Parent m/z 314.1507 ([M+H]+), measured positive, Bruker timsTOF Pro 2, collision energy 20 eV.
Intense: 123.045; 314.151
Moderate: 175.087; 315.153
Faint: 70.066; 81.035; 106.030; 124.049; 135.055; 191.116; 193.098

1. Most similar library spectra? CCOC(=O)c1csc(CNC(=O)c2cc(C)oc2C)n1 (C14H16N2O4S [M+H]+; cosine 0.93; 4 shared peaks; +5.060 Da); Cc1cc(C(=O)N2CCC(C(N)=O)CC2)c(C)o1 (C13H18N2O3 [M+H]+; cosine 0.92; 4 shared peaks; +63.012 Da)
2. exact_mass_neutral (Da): 313.1426
3. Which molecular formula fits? C17H19N3O3
4. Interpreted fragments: 193.098 C10H13N2O2+, 175.087 C10H11N2O+, 123.045 C7H7O2+
5. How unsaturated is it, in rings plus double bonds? 10
6. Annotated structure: c1c(C)oc(C)c1C(=O)NC1CCN(C(=O)c2ccccn2)C1
